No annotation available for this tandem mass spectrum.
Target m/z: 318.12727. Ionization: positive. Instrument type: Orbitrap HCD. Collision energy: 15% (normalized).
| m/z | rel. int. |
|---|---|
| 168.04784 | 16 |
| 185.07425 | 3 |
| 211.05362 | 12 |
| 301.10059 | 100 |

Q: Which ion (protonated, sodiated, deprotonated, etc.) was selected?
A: [M+H]+
Q: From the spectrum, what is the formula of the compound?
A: C16H19N3O2S
Q: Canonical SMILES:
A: CCc1c(C)sc(NC(=O)Nc2ccc(C)cc2)c1C(N)=O
